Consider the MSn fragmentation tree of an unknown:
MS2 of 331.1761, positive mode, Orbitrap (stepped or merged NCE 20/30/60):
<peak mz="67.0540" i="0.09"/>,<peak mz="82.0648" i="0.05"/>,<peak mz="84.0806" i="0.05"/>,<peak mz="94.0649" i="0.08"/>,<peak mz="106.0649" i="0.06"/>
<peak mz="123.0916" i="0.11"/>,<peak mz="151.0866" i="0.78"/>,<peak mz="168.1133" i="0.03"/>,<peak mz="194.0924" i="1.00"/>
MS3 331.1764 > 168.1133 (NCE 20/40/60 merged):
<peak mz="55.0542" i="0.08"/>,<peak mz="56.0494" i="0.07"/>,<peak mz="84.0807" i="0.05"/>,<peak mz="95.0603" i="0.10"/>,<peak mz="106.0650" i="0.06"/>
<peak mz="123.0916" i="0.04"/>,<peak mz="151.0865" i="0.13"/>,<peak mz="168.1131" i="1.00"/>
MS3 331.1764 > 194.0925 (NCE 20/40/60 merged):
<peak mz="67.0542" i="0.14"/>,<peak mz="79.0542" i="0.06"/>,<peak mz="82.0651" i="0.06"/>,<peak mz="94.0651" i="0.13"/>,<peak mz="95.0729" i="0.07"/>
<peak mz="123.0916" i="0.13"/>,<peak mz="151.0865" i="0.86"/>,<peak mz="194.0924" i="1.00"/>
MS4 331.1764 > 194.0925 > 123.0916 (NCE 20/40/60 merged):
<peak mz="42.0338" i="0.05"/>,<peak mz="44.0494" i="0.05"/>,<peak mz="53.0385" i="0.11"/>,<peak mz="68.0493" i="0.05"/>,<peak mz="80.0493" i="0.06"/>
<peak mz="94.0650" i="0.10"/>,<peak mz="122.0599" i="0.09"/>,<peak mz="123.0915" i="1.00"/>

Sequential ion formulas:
C17H23N4O3+ -(C9H9NO2)-> C8H14N3O+
C17H23N4O3+ -(C8H11NO)-> C9H12N3O2+ -(C2HNO2)-> C7H11N2+
adduct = [M+H]+
formula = C17H22N4O3
smiles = COc1ccc(C)cc1NC(=O)N1CCC(c2cc(N)on2)CC1
name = 4-(5-AMINO-1,2-OXAZOL-3-YL)-N-(2-METHOXY-5-METHYLPHENYL)PIPERIDINE-1-CARBOXAMIDE
